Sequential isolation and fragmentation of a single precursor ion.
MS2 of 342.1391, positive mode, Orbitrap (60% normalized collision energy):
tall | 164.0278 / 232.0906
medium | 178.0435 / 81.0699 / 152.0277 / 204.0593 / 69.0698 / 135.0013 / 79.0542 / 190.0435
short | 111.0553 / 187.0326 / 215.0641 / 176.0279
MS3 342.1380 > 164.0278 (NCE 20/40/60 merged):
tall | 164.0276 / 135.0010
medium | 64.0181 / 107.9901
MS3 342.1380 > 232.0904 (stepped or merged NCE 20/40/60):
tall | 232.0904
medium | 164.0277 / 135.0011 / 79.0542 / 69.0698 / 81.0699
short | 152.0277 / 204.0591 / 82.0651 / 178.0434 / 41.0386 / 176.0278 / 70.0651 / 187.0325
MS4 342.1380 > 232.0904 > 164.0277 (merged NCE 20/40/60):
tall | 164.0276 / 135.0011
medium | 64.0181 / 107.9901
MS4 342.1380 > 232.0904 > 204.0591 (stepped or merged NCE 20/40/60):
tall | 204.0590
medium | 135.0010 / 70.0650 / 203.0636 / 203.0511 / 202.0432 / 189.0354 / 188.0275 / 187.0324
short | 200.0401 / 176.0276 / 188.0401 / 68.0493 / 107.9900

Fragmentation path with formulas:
C17H20N5OS+ -(C10H14N2O)-> C7H6N3S+
C17H20N5OS+ -(C5H6N2O)-> C12H14N3S+ -(C5H8)-> C7H6N3S+
C17H20N5OS+ -(C5H6N2O)-> C12H14N3S+ -(C2H4)-> C10H10N3S+
1. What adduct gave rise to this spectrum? [M+H]+
2. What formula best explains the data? C17H19N5OS
3. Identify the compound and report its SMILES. Cc1ccc(OCC2CCN(c3ncnc4sccc34)CC2)nn1
